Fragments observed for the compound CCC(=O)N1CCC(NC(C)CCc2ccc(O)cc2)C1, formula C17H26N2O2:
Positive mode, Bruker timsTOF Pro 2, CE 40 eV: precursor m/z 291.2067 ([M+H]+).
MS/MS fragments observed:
107.049[100] / 87.092[23] / 70.065[16] / 143.119[7] / 77.039[5] / 126.092[5]
CCS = 164.2
